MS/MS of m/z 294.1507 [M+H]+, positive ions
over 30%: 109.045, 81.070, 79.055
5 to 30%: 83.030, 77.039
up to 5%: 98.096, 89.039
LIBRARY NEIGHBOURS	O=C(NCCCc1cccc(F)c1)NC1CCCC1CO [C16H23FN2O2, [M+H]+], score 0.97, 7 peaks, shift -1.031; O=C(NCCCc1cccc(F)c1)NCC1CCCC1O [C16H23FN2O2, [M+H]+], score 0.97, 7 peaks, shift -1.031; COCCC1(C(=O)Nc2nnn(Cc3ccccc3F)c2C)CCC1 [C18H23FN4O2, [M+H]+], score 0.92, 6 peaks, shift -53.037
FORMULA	C16H20FNO3
PRECURSOR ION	C16H21FNO3+
FRAGMENTS	109.045 C7H6F+, 81.070 C6H9+, 79.055 C6H7+
DIAGNOSTIC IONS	109.045 = fluorobenzyl, 77.039 = phenyl
SMILES	COC(=O)C1CCCCC1NC(=O)Cc1ccccc1F
INSTRUMENT	Bruker timsTOF Pro 2
COLLISION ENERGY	60 eV
CCS	161.9
